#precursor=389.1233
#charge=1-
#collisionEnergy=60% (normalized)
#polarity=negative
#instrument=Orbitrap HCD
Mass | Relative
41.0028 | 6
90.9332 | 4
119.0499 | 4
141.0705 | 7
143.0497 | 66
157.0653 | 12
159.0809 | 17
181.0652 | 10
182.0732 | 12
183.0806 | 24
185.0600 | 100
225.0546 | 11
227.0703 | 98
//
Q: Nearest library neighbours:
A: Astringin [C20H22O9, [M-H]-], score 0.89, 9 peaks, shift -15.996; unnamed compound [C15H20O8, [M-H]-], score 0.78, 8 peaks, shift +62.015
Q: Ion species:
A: [M-H]-
Q: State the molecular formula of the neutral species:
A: C20H22O8
Q: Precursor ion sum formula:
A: C20H21O8-
Q: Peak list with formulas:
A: 227.0703 C14H11O3-, 183.0806 C13H11O-, 143.0497 C10H7O-
Q: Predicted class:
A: Stilbenes / Stilbene glycosides
Q: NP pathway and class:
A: Shikimates and Phenylpropanoids / Stilbenoids
Q: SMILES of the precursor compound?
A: OCC1OC(Oc2cc(O)cc(C=Cc3ccc(O)cc3)c2)C(O)C(O)C1O
Q: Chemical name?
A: Resveratrol 3-Glucoside
Q: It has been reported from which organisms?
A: Vitis vinifera, Picea sitchensis, among others
